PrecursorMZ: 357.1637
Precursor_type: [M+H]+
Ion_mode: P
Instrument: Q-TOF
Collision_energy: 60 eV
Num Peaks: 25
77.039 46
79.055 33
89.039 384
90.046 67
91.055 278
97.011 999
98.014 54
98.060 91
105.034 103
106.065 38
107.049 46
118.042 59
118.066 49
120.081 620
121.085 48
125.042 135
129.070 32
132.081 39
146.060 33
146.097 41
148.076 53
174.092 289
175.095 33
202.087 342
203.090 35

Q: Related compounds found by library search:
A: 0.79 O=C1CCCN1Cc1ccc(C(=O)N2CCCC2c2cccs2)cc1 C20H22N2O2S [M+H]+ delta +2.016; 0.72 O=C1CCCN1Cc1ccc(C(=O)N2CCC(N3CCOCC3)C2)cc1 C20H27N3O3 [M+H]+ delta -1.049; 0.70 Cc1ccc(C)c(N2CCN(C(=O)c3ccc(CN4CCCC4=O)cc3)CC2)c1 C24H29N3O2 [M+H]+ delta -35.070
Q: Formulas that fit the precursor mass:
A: C20H24N2O2S (+1.6 ppm), C12H28N4O4S2 (+3.4 ppm), C11H24N4O9 (+5.9 ppm), C22H22F2O2 (-6.6 ppm), C9H21F5N6O3 (-8.7 ppm); 72 CHNOPSFCl formulas within 10 ppm
Q: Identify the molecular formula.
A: C20H24N2O2S
Q: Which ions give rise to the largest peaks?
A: 120.081 C8H10N+, 97.011 C5H5S+, 89.039 C7H5+
Q: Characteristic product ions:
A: 105.034 = benzoyl; 91.055 = benzyl/tropylium
Q: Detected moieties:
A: amide; lactam; benzene ring; thiophene
Q: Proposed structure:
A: CC(Cc1ccsc1)N(C)C(=O)c1ccc(CN2CCCC2=O)cc1
